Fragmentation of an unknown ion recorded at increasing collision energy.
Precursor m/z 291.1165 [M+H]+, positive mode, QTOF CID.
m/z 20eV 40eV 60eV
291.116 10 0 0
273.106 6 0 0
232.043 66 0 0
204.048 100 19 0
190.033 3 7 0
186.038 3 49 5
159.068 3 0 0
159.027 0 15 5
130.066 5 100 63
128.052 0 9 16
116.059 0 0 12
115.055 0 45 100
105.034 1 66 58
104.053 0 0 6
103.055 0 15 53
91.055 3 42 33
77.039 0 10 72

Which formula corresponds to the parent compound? C15H18N2O2S
Structure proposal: CCCNC(=O)CSCc1cc(-c2ccccc2)on1
